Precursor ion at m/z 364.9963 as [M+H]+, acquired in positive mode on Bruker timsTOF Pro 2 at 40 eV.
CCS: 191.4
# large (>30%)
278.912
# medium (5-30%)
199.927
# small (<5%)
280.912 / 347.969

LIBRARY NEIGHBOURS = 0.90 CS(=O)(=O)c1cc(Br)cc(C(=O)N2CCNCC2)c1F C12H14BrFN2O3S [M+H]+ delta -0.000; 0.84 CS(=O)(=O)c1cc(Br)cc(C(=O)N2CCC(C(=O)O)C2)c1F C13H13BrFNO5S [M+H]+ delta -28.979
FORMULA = C12H14BrFN2O3S
PRECURSOR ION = C12H15BrFN2O3S+
FRAGMENTS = 278.912 C8H5BrFO3S+, 199.927 C7H2BrFO+
SMILES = CS(=O)(=O)c1cc(Br)cc(C(=O)N2CCC(N)C2)c1F
